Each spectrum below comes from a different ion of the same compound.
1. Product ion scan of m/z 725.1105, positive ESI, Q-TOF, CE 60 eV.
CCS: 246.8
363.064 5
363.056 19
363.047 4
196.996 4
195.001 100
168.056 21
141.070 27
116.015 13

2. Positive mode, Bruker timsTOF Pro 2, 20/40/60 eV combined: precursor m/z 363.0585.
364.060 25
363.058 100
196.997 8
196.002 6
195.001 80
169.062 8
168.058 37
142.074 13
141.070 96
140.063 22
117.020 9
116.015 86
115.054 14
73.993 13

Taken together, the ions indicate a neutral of 362.0516 from 725.1105 as [2M+H]+; 362.0512 from 363.0585 as [M+H]+.
formula: C15H14N4O3S2
fragments: from the [M+H]+ precursor, 195.001 C3H7N4O2S2+, 141.070 C11H9+, 140.063 C11H8+
smiles: c1cc(CC(=O)Nc2nnc(NS(C)(=O)=O)s2)cc2ccccc12
